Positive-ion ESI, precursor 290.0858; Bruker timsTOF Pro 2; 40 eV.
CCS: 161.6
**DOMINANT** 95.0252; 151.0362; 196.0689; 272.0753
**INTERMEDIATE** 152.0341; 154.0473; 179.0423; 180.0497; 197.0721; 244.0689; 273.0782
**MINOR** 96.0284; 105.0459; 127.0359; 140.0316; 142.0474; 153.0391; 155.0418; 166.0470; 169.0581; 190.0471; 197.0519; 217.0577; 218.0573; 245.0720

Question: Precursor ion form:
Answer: [M+H]+
Question: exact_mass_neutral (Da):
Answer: 289.0775
Question: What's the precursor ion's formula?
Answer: C13H10F2N5O+
Question: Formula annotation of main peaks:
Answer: 272.0753 C13H8F2N5+; 196.0689 C9H8F2N3+; 95.0252 C4H3N2O+
Question: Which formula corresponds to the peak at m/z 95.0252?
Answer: C4H3N2O+
Question: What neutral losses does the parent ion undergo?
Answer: H2O (water) to 272.0753
Question: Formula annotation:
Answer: C13H9F2N5O
Question: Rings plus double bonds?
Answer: 11
Question: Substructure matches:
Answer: amide, benzene ring, pyrazole, aryl fluoride
Question: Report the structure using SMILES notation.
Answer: O=C(Nc1cc(-c2cccc(F)c2F)n[nH]1)c1cc[nH]n1
